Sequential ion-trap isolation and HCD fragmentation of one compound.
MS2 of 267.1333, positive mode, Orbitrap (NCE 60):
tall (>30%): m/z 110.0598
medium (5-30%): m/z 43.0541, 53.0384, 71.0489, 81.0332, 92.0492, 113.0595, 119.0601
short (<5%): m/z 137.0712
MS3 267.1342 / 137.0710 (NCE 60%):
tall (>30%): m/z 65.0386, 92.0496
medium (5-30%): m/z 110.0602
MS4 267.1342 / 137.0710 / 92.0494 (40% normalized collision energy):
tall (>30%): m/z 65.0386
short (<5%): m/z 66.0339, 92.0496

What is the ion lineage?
C13H19N2O4+, minus C6H10O3 gives C7H9N2O+, minus CH3NO gives C6H6N+
- Precursor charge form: [M+H]+
- Determine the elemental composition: C13H18N2O4
- In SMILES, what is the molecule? COCC(C)(CC(=O)O)NC(=O)c1cccc(C)n1
